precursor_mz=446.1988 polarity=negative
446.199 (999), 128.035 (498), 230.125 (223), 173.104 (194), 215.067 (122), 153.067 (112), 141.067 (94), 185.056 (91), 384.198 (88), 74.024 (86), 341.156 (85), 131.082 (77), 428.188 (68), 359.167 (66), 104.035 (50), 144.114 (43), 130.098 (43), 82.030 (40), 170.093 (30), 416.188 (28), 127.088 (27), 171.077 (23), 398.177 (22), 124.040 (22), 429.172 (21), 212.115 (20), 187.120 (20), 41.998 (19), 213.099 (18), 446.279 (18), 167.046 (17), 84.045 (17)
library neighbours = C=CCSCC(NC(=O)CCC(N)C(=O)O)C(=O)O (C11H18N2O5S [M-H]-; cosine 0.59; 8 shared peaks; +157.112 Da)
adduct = [M-H]-
neutral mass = 447.2078
candidate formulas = C18H38ClNO7S (+0.7 ppm), C17H33ClF3N5OS (+3.2 ppm), C19H39ClFNO3S2 (+3.8 ppm), C16H29N7O8 (-3.8 ppm); 71 CHNOPSFCl formulas within 5 ppm
formula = C16H29N7O8
fragments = 384.198 C15H26N7O5-, 341.156 C13H21N6O5-, 215.067 C8H11N2O5-, 185.056 C7H9N2O4-, 153.067 C7H9N2O2-, 141.067 C6H9N2O2-, 128.035 C5H6NO3-, 74.024 C2H4NO2-
name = Arg-gly-glu-ser
smiles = NC(N)=NCCCC(N)C(=O)NCC(=O)NC(CCC(=O)O)C(=O)NC(CO)C(=O)O
instrument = Orbitrap ID-X
collision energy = merged NCE 20/30/60
